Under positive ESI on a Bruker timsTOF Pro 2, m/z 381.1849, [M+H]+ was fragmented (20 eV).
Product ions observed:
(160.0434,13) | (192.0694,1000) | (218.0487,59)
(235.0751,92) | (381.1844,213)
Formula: C19H28N2O4S
Smiles: CCC(CCc1ccccc1)NC(=O)N1CC2C(OC)CS(=O)(=O)C2C1
